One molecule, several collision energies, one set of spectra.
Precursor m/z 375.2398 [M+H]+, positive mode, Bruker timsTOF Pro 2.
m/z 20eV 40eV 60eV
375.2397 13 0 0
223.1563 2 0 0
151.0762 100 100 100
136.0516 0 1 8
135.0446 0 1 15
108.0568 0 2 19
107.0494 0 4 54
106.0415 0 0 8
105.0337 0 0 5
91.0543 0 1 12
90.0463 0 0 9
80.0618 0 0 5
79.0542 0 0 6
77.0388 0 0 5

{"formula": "C20H30N4O3", "smiles": "COc1ccc(CN2CCN(Cc3noc(C(C)(C)C)n3)CC2)cc1OC"}
